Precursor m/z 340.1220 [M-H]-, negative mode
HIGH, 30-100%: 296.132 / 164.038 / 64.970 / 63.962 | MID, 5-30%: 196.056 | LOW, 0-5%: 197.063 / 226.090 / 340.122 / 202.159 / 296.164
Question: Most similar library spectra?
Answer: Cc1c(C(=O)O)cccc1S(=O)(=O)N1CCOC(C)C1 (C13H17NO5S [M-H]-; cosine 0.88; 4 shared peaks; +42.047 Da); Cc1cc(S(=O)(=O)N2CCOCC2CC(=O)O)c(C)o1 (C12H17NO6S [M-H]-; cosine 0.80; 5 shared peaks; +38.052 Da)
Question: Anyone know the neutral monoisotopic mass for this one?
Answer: 341.1297
Question: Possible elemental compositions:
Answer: C14H25F2NO2S2 (-0.6 ppm), C16H23NO5S (-1.2 ppm), C12H19F4N5S (-1.3 ppm), C13H21F2NO7 (+2.0 ppm); 25 CHNOPSFCl formulas within 5 ppm
Question: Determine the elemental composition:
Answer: C16H23NO5S
Question: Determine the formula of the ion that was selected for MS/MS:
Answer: C16H22NO5S-
Question: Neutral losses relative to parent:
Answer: CO2 (carbon dioxide) to 296.132
Question: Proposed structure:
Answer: Cc1cc(C)c(S(=O)(=O)N(C)C2CCOC2)c(C)c1CC(=O)O
Question: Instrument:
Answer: Orbitrap ID-X
Question: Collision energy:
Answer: stepped or merged NCE 15/20/60
